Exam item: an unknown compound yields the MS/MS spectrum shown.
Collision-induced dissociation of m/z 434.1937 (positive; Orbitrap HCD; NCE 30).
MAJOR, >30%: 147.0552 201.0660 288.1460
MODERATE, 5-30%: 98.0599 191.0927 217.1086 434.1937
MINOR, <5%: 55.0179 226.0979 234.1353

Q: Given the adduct [M+H]+, what is the neutral mass? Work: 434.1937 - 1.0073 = 433.1864 Da.
Of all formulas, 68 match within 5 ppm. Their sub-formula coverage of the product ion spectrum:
C22H23N7O3 +0.4 ppm, 100%
C22H31N3O2S2 +1.5 ppm, 100%
C17H26F3N7OS -1.7 ppm, 98%
C19H27ClF3N5O +1.8 ppm, 98%
C19H24FN7O4 -2.2 ppm, 100%
Candidate C22H23N7O3 preferred (+0.4 ppm, RDBE 15); candidates such as C22H31N3O2S2 achieve the same coverage only with more heteroatom kinds.
Here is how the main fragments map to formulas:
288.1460 C14H18N5O2+, loss of C8H6N2O
217.1086 C11H13N4O+, loss of C11H11N3O2
201.0660 C11H9N2O2+, loss of C11H15N5O
147.0552 C8H7N2O+, loss of C14H17N5O2
98.0599 C5H8NO+, loss of C17H16N6O2
Compound: Cc1cc(C)n(-c2ccc(=O)n(CCNC(=O)CCn3cnc4ccccc4c3=O)n2)n1; Formula: C22H23N7O3
